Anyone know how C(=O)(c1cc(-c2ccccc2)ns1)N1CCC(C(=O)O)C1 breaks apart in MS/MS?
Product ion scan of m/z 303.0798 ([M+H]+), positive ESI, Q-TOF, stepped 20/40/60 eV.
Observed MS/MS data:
303.080 (100)[C15H15N2O3S+]  285.069 (3)[C15H13N2O2S+]  188.017 (33)[C10H6NOS+]  164.033 (2)  162.038 (36)[C9H8NS+]  160.022 (8)[C9H6NS+]  142.050 (3)[C6H8NO3+]  130.065 (3)  128.050 (3)  124.040 (2)[C6H6NO2+]  116.050 (2)  104.050 (2)  103.055 (3)  98.060 (2)[C5H8NO+]  77.039 (5)[C6H5+]  70.065 (10)[C4H8N+]
Ion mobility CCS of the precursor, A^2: 171.2
